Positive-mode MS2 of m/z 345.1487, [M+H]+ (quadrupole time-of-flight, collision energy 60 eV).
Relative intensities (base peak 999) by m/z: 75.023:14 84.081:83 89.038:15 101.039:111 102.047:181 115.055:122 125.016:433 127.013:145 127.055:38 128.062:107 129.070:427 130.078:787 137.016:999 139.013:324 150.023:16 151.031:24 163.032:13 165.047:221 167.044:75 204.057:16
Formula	C18H21ClN4O
Smiles	O=C(N1CCCC(n2cncn2)C1)C1(c2ccc(Cl)cc2)CCC1
